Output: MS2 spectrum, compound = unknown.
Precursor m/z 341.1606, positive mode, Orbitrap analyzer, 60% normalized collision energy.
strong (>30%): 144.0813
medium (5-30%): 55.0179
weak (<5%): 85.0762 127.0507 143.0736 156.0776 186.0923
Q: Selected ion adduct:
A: [M+H]+
Q: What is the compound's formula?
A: C18H20N4O3
Q: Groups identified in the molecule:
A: amide; imide; urea; benzene ring; indole; piperazine
Q: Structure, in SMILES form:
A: Cc1ccc2[nH]cc(CCC(=O)N3CCN4C(=O)NC(=O)C4C3)c2c1
